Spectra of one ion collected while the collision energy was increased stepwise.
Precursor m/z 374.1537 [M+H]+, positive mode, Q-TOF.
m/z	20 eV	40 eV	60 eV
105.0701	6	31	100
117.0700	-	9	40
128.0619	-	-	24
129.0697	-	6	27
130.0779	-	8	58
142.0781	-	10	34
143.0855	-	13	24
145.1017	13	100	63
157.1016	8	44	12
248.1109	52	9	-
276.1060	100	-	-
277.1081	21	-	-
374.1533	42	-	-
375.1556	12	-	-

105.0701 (C8H9+) becomes the base peak at high energy, while 276.1060 (C15H18NO2S+) holds that role at low energy.
1. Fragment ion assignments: 276.1060 C15H18NO2S+, 248.1109 C14H18NOS+, 145.1017 C11H13+, 143.0855 C11H11+, 142.0781 C11H10+, 130.0779 C10H10+, 129.0697 C10H9+, 128.0619 C10H8+
2. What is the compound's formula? C19H23N3O3S
3. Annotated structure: O=C(CSCC(=O)Nc1cc(C)on1)N1CCCC1c1ccccc1C
